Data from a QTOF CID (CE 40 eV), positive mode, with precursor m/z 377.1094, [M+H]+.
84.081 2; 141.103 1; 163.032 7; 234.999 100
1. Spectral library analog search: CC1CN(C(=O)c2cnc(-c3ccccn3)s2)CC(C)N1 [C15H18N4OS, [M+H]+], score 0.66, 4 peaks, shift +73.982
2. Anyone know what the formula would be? C19H21ClN2O2S
3. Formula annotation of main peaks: 234.999 C12H8ClOS+
4. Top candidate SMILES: CNC(=O)C1CCCN(C(=O)c2cc(C)c(-c3cccc(Cl)c3)s2)C1
5. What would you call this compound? 1-[5-(3-chlorophenyl)-4-methylthiophene-2-carbonyl]-N-methylpiperidine-3-carboxamide
